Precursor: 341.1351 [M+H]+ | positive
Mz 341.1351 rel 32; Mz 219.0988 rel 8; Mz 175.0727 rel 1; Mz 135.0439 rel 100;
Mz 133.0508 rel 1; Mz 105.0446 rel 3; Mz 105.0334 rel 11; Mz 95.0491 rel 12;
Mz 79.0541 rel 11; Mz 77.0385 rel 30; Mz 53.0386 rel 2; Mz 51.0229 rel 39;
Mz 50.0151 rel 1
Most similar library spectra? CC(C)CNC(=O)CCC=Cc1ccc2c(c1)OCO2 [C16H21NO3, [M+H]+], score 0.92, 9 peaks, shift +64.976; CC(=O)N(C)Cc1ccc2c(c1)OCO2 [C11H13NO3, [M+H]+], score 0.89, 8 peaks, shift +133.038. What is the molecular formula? C16H16N6O3. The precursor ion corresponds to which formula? C16H17N6O3+. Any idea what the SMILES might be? OCCNc1nc(NCc2ccc3c(c2)OCO3)nc2nccnc12. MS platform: Orbitrap ID-X, MSn scans merged into one pseudo-MS2. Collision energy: merged NCE 20/30/40/45/60.
